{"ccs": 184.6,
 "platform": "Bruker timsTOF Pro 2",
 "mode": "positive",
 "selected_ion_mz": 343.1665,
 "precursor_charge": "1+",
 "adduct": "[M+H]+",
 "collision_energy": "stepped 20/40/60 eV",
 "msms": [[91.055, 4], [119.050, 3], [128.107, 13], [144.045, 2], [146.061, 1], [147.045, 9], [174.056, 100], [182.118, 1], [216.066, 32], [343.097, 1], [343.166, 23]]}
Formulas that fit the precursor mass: C19H22N2O4 (+3.7 ppm), C16H26N2O4S (-6.2 ppm), C13H31N2O2PS2 (+8.1 ppm); 55 CHNOPSFCl formulas within 10 ppm. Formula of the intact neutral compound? C19H22N2O4. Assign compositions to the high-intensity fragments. 216.066 C12H10NO3+, 174.056 C10H8NO2+, 147.045 C9H7O2+, 128.107 C7H14NO+, 91.055 C7H7+. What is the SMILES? Cc1ccc2c(c1)C(=O)N(CCC(=O)N1CCOC3CCCC31)C2=O.
